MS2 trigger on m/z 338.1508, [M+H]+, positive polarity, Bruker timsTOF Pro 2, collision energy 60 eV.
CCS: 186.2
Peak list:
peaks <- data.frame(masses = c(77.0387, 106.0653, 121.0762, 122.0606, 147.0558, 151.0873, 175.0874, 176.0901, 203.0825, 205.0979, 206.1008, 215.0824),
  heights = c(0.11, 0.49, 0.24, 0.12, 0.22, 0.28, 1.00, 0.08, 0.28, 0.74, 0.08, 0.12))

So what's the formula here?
C19H19N3O3
Write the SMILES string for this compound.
O=C(Nc1cnc2c(c1)COCC2)C1CC(=O)N(c2ccccc2)C1
